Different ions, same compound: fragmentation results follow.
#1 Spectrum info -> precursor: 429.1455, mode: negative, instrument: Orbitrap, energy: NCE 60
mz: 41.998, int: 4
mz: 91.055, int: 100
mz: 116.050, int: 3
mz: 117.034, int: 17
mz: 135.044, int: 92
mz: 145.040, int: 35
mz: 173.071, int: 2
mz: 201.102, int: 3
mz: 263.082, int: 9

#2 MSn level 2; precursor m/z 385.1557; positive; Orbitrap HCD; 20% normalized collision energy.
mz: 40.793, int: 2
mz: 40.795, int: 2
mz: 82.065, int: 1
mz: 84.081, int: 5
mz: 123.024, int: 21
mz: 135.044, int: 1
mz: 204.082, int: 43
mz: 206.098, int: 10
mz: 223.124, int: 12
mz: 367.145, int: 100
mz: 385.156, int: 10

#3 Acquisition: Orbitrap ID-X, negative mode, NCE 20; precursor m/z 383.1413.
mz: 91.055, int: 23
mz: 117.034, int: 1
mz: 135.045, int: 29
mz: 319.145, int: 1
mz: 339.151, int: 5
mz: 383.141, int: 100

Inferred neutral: 384.1473 from 429.1455 as [M+HCOO]-, 384.1484 from 385.1557 as [M+H]+, 384.1486 from 383.1413 as [M-H]-
{"formula": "C21H21FN2O4", "fragments": "from the [M+H]+ precursor, 367.145 C21H20FN2O3+, 223.124 C12H16FN2O+, 206.098 C12H13FNO+, 204.082 C12H11FNO+, 123.024 C7H4FO+", "smiles": "O=C(Cc1cccc(C(=O)O)c1)NC1CCN(C(=O)c2ccccc2F)CC1"}
